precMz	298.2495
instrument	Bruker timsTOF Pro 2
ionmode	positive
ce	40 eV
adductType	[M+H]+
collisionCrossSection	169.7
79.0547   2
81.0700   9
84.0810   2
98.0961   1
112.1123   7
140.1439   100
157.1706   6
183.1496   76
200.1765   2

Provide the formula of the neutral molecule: C16H31N3O2. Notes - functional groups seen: alcohol, tertiary amine, urea, piperidine. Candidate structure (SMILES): CCN1CCC(CCNC(=O)NC2(CO)CCCC2)CC1.
